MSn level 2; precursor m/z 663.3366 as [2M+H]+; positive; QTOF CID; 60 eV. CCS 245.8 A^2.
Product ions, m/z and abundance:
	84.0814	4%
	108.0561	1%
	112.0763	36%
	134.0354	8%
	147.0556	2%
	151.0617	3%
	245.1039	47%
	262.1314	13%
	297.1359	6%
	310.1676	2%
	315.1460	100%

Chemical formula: C16H21N5O3
What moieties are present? amide; piperidine
Write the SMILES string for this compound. CC(C)C(=O)N1CCC(c2nc(-c3cc(C(N)=O)c[nH]3)no2)CC1
